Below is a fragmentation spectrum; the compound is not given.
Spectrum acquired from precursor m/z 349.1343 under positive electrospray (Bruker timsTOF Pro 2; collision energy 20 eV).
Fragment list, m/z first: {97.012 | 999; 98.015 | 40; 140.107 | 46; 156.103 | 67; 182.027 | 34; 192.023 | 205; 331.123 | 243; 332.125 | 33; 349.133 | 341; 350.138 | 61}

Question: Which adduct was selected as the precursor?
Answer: [M+H]+
Question: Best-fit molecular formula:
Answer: C16H20N4O3S
Question: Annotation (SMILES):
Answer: O=C(O)CCC1CCCCN1C(=O)c1cn(Cc2cccs2)nn1
Question: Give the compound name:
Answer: 3-(1-{1-[(thiophen-2-yl)methyl]-1H-1,2,3-triazole-4-carbonyl}piperidin-2-yl)propanoic acid
